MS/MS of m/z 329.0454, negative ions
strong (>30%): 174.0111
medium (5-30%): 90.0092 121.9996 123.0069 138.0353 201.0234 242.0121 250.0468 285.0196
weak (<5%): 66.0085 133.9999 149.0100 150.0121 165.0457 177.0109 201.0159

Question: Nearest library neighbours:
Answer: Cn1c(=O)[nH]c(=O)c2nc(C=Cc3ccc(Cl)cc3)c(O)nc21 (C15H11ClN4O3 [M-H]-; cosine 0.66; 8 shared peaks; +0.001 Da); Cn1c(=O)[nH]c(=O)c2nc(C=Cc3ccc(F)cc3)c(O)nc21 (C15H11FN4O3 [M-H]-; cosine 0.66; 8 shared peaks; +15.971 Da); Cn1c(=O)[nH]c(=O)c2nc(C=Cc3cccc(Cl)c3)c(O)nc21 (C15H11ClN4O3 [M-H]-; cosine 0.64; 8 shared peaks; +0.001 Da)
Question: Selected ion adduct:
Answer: [M-H]-
Question: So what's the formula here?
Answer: C15H11ClN4O3
Question: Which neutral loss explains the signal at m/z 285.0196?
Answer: C2H4O
Question: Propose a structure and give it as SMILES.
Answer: Cn1c(=O)[nH]c(=O)c2nc(C=Cc3ccccc3Cl)c(O)nc21
Question: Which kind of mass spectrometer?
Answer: Bruker timsTOF Pro 2
Question: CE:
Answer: 60 eV
Question: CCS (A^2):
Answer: 177.1
